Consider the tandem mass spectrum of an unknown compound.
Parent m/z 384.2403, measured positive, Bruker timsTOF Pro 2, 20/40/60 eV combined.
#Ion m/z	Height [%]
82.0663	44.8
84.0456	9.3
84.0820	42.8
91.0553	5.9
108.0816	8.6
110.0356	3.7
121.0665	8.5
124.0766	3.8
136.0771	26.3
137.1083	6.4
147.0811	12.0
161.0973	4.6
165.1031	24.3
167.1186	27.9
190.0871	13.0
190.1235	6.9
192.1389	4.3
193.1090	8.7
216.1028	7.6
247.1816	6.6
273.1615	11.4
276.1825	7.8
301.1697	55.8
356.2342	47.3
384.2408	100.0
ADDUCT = [M+H]+
FORMULA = C21H29N5O2
SMILES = Cc1ccc(OC2CCN(C(=O)c3nnn(C4CCNCC4)c3C)CC2)cc1
NAME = 4-{5-methyl-4-[4-(4-methylphenoxy)piperidine-1-carbonyl]-1H-1,2,3-triazol-1-yl}piperidine
